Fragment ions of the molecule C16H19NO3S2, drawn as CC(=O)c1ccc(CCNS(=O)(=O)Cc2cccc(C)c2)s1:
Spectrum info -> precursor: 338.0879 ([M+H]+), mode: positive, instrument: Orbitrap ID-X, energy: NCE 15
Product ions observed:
105.069[1.00] = C8H9+, 134.096[0.05], 215.089[0.14], 216.015[0.05] = C8H10NO2S2+, 232.116[0.06], 257.100[0.06], 274.127[0.11]
